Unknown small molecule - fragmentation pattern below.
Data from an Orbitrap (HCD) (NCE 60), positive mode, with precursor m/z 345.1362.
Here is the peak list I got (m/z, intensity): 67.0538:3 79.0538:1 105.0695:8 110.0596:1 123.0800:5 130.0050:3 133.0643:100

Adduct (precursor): [M+H]+
From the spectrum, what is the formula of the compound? C19H21ClN2O2
Suggested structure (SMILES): Cc1ccc(C(=O)N2CCC(Oc3ncccc3Cl)CC2)cc1C
